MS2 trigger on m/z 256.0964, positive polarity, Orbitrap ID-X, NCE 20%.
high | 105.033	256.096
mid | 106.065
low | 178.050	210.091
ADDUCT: [M+H]+
FORMULA: C15H13NO3
PRECURSOR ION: C15H14NO3+
SMILES: O=C(c1ccccc1)c1ccc2n1CCC2C(=O)O
NAME: Ketorolac
